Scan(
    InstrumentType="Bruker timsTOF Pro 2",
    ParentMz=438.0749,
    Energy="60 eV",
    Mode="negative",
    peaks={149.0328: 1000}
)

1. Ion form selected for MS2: [M+HCOO]-
2. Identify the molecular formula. C15H15F4N3O3S
3. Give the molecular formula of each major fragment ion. 149.0328 C5H4F3N2-
4. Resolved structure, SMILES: Cn1cc(S(=O)(=O)N2CCOCC2c2cccc(F)c2)c(C(F)(F)F)n1
